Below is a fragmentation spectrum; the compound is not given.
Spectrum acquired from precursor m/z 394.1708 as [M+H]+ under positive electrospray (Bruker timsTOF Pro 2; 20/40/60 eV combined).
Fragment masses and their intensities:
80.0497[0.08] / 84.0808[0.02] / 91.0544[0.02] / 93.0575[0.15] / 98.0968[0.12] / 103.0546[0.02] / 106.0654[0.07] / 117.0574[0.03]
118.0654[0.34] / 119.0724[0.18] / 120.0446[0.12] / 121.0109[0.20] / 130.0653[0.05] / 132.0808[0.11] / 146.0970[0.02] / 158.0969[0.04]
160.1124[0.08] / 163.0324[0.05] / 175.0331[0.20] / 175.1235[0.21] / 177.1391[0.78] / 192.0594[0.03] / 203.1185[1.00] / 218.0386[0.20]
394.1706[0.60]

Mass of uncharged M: 393.1623
Parent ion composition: C21H24N5OS+
Note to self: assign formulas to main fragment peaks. 203.1185 C12H15N2O+; 177.1391 C11H17N2+; 118.0654 C8H8N+
The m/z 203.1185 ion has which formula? C12H15N2O+
m/z 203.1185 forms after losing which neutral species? C9H9N3S
What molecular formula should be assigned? C21H23N5OS
Sum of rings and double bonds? 13
Substructures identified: urea; benzene ring; pyridine
Structure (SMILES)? O=C(NCc1nnc(-c2ccccc2)s1)N1CCCCCC1c1ccncc1
Identify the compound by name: N-[(5-phenyl-1,3,4-thiadiazol-2-yl)methyl]-2-(pyridin-4-yl)azepane-1-carboxamide
